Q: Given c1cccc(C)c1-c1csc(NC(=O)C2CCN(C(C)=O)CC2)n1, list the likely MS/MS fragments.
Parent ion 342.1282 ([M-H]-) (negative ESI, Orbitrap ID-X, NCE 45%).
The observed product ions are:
| m/e | Relative % |
| ----- | ----- |
| 57.9752 | 4 |
| 71.9908 | 13 |
| 147.0267 | 2 |
| 152.0824 | 12 |
| 188.0407 | 12 |
| 189.0485 | 60 |
| 194.0927 | 100 |
| 300.1170 | 29 |
| 342.1278 | 22 |
